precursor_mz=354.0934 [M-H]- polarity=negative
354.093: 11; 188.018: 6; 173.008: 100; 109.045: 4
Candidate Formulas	C15H18FN3O4S (+1.3 ppm), C18H17F4NS (-3.1 ppm), C12H16F3N3O6 (+4.4 ppm), C20H18ClNO3 (+8.9 ppm); 92 CHNOPSFCl formulas within 10 ppm
Formula	C15H18FN3O4S
Fragments	188.018 C7H7FNO2S-, 173.008 C7H6FO2S-
Name	2-(3-fluoro-5-methylbenzenesulfonamido)-2-(1,3,5-trimethyl-1H-pyrazol-4-yl)acetic acid
Smiles	Cc1cc(F)cc(S(=O)(=O)NC(C(=O)O)c2c(C)nn(C)c2C)c1
Instrument	Bruker timsTOF Pro 2
Collision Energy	20 eV
Ccs	251.4
